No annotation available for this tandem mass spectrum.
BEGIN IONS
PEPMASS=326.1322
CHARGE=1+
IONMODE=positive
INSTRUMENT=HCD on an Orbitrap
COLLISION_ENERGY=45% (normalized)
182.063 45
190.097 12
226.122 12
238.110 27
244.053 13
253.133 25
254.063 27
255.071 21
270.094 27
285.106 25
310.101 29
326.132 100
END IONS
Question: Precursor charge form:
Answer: [M+H]+
Question: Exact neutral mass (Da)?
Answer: 325.1249
Question: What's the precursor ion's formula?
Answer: C18H20N3OS+
Question: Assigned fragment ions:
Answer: 310.101 C17H16N3OS+
Question: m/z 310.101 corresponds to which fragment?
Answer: C17H16N3OS+
Question: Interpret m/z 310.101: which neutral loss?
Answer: CH4
Question: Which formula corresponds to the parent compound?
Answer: C18H19N3OS
Question: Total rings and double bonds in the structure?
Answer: 11
Question: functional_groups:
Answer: methoxy; benzene ring; pyridine; thiazole
Question: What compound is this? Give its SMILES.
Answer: CNc1nc(-c2ccccc2)c(-c2ncc(C)c(OC)c2C)s1
